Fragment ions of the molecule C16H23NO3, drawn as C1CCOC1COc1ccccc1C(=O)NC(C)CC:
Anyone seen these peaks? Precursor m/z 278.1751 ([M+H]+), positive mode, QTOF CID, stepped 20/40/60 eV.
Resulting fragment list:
mass = 278.175 | h = 43 | annotation = C16H24NO3+ / mass = 205.087 | h = 68 | annotation = C12H13O3+ / mass = 194.118 | h = 25 | annotation = C11H16NO2+
mass = 187.076 | h = 36 | annotation = C12H11O2+ / mass = 123.045 | h = 26 | annotation = C7H7O2+ / mass = 121.029 | h = 28 | annotation = C7H5O2+
mass = 87.044 | h = 28 | annotation = C4H7O2+ / mass = 83.049 | h = 100 | annotation = C5H7O+
